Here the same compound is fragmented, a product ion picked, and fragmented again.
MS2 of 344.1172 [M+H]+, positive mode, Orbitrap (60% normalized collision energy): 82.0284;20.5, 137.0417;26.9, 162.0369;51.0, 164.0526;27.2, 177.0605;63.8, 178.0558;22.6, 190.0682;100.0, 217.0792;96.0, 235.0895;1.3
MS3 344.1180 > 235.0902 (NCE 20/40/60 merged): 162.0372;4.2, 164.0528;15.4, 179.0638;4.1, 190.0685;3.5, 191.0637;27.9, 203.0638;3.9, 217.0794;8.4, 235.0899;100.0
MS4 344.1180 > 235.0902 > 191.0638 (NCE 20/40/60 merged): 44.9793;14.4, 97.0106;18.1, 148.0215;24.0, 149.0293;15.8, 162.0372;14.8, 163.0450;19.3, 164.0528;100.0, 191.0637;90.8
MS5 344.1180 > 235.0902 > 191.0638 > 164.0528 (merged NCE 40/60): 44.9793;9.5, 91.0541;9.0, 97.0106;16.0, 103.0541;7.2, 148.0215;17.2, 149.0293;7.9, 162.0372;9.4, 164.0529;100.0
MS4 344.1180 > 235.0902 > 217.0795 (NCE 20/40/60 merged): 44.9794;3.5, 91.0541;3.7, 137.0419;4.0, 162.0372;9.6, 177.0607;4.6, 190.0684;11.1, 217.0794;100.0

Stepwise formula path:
C16H18N5O2S+ -(C4H3N3O)-> C12H15N2OS+ -(C2H4O)-> C10H11N2S+ -(CHN)-> C9H10NS+
C16H18N5O2S+ -(C4H3N3O)-> C12H15N2OS+ -(H2O)-> C12H13N2S+
What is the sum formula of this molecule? C16H17N5O2S. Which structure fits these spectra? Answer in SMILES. Cc1ccc(C)c2sc(N3CC(OC(=O)c4cn(C)nn4)C3)nc12.
